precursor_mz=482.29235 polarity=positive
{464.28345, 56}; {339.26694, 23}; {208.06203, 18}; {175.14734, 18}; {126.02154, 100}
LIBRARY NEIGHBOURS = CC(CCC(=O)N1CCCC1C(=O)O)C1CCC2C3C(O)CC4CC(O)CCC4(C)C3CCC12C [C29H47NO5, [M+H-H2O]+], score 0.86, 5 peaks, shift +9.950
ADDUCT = [M+H-H2O]+
NEUTRAL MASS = 499.2968
CANDIDATE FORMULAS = C23H43F2NO8 (-0.1 ppm), C24H43Cl2N7 (-0.1 ppm), C22H47ClFN5S2 (+2.2 ppm), C26H45NO6S (-2.2 ppm), C21H44Cl2FN7O (-2.4 ppm); 50 CHNOPSFCl formulas within 5 ppm
FORMULA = C26H45NO6S
PRECURSOR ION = C26H44NO5S+
FRAGMENTS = 464.28345 C26H42NO4S+; 339.26694 C24H35O+; 175.14734 C13H19+; 126.02154 C2H8NO3S+
NP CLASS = Terpenoids / Steroids
NAME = Taurodeoxycholic acid
SMILES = CC(CCC(=O)NCCS(=O)(=O)O)C1CCC2C3CCC4CC(O)CCC4(C)C3CC(O)C12C
REPORTED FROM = Homo sapiens
INSTRUMENT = Orbitrap ID-X
COLLISION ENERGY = NCE 20
